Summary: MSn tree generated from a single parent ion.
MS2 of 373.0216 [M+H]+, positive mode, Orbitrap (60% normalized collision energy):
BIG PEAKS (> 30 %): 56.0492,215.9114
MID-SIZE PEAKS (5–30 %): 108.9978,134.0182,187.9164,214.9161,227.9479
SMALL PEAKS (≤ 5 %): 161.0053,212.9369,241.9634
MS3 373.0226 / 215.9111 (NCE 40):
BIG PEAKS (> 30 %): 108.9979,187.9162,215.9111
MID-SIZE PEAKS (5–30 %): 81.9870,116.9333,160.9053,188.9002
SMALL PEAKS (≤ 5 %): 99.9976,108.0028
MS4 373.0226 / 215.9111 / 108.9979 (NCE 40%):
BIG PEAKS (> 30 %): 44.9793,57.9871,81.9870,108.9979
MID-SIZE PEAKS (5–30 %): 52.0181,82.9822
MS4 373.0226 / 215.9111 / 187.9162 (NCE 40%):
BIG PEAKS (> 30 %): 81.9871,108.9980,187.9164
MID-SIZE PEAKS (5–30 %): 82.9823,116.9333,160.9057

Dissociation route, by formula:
C14H18BrN2O3S+, minus C8H15NO2 gives C6H3BrNOS+, minus CBrO gives C5H3NS+
C14H18BrN2O3S+, minus C8H15NO2 gives C6H3BrNOS+, minus CO gives C5H3BrNS+
Give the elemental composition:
C14H17BrN2O3S
2D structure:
CC1=C(C(=O)OC(C)C)C(c2ccc(Br)s2)NC(=O)N1C
